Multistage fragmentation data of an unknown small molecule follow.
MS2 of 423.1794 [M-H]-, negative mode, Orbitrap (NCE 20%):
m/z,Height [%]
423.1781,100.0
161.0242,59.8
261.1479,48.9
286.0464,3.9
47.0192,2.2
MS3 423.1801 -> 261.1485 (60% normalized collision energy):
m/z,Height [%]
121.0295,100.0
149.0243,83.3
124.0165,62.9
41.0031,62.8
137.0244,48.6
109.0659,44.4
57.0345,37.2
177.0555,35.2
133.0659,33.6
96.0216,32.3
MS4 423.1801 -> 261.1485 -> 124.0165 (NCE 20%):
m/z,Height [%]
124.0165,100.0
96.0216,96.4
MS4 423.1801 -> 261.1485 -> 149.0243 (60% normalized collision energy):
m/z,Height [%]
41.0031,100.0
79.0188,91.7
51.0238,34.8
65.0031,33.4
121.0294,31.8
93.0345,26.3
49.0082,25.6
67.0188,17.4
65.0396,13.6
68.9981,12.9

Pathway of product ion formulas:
C25H27O6- -(C9H6O3)-> C16H21O3- -(C8H16)-> C8H5O3-
Q: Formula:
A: C25H28O6
Q: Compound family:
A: Isoflavonoids / Isoflavans
Q: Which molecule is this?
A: Orientanol E
Q: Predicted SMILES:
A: Oc1cc(O)ccc1C1COc2c(CC=C(C)C)c(O)c(CC=C(C)C)c(O)c2C1=O
